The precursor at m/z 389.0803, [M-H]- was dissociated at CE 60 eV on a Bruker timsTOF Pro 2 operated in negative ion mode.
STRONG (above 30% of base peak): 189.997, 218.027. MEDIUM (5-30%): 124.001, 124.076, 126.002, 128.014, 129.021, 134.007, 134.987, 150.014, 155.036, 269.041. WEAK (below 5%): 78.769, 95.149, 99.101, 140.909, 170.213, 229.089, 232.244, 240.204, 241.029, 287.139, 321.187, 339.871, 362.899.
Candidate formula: C18H18N2O6S. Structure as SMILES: O=C(O)CC1COCCN1C(=O)c1csc(-c2ccc3c(c2)OCCO3)n1.
